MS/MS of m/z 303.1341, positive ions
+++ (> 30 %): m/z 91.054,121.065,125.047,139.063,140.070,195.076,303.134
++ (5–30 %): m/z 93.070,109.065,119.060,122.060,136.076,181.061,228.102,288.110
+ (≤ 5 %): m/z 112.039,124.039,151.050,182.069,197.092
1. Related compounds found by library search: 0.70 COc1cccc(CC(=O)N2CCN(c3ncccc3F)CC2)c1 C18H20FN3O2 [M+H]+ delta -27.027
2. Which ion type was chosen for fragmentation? [M+H]+
3. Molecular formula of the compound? C16H18N2O4
4. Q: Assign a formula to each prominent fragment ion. 195.076 C9H11N2O3+; 140.070 C7H10NO2+; 139.063 C7H9NO2+; 125.047 C6H7NO2+; 121.065 C8H9O+; 109.065 C7H9O+; 93.070 C7H9+; 91.054 C7H7+
5. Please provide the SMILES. COc1ccccc1CNC(=O)c1cc(=O)c(OC)cn1C
6. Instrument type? Orbitrap ID-X
7. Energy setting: NCE 45
